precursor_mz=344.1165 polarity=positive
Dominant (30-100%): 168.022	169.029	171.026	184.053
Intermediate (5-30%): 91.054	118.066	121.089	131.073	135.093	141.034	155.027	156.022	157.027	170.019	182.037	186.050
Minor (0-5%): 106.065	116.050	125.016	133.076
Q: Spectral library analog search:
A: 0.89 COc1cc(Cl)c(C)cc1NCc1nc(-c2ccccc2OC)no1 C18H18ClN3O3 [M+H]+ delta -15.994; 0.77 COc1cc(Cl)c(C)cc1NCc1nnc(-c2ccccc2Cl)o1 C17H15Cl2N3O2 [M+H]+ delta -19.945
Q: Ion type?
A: [M+H]+
Q: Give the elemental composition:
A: C18H18ClN3O2
Q: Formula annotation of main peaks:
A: 184.053 C9H11ClNO+, 182.037 C9H9ClNO+, 168.022 C8H7ClNO+, 156.022 C7H7ClNO+, 155.027 C8H8ClO+, 131.073 C9H9N+, 121.089 C8H11N+, 118.066 C8H8N+
Q: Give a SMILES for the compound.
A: COc1cc(Cl)c(C)cc1NCc1nc(-c2ccccc2C)no1
Q: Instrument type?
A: Bruker timsTOF Pro 2
Q: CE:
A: 40 eV
Q: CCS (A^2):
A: 184.6
